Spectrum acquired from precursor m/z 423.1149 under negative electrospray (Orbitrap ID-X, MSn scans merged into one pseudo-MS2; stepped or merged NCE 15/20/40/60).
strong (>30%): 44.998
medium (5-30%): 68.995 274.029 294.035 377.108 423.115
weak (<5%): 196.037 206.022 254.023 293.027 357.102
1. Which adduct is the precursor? [M+HCOO]-
2. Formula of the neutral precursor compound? C17H16F6N2O
3. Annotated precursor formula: C18H17F6N2O3-
4. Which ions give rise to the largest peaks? 377.108 C17H15F6N2O-; 68.995 CF3-
5. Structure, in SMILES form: C1CCC(C(O)c2cc(C(F)(F)F)nc3c(C(F)(F)F)cccc23)NC1
6. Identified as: mefloquine
